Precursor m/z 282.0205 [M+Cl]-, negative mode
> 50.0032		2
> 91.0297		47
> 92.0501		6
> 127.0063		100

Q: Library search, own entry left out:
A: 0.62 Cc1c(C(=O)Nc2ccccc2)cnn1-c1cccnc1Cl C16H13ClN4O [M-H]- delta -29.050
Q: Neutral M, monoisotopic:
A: 247.0512
Q: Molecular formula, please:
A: C12H10ClN3O
Q: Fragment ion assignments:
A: 127.0063 C5H4ClN2-; 92.0501 C6H6N-; 91.0297 C5H3N2-
Q: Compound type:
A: Pyridines and derivatives / Halopyridines
Q: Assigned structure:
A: O=C(Nc1ccccc1)Nc1ccnc(Cl)c1
Q: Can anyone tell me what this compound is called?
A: Forchlorfenuron
Q: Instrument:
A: Orbitrap ID-X
Q: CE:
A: NCE 60%
